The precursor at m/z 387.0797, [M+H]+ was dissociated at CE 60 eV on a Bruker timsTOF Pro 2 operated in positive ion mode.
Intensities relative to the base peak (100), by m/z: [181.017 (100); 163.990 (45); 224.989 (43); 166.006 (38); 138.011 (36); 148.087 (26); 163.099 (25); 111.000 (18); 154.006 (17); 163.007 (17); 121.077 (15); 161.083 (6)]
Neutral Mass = 386.0717
Precursor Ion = C17H16ClN6OS+
Fragments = 224.989 C9H6ClN2OS+; 163.990 C8H3ClNO+; 163.099 C8H11N4+; 161.083 C8H9N4+
Formula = C17H15ClN6OS
Rdbe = 13
Groups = thioether, benzene ring, pyrimidine, aryl chloride
Smiles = Cc1nc2nc(SCc3nc4ccc(Cl)cc4c(=O)[nH]3)nn2c(C)c1C
